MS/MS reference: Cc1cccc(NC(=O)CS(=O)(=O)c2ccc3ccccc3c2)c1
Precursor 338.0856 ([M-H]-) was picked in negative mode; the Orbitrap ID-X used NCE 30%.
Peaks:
intense (over 30%): m/z 141.0704	205.0321
moderate (5 to 30%): m/z 63.9619	231.0114
faint (up to 5%): m/z 338.0851
